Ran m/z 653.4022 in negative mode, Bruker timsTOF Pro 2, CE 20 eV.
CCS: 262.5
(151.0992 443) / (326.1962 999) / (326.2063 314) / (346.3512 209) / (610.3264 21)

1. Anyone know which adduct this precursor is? [2M-H]-
2. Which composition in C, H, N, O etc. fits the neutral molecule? C18H25N5O
3. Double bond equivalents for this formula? 9
4. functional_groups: urea; benzene ring; piperidine
5. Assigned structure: Cc1cc(C)c(CNC(=O)N2CCC(c3nnc[nH]3)CC2)c(C)c1
